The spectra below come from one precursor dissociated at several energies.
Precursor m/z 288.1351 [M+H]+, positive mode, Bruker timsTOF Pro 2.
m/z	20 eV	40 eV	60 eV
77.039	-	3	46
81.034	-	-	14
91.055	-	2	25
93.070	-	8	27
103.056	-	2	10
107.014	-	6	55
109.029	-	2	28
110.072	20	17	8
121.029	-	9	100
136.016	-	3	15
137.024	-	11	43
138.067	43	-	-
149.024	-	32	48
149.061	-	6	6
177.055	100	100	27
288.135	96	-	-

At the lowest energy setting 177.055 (C10H9O3+) is the base peak; at the highest, 121.029 (C7H5O2+) is.
1. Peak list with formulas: 177.055 C10H9O3+, 149.024 C8H5O3+, 138.067 C6H8N3O+, 137.024 C7H5O3+, 121.029 C7H5O2+, 110.072 C5H8N3+, 109.029 C6H5O2+, 107.014 C6H3O2+
2. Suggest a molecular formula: C15H17N3O3
3. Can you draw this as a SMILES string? CN(C(=O)c1ccc2c(c1)OCCCO2)c1cnn(C)c1
4. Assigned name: N-methyl-N-(1-methyl-1H-pyrazol-4-yl)-3,4-dihydro-2H-1,5-benzodioxepine-7-carboxamide
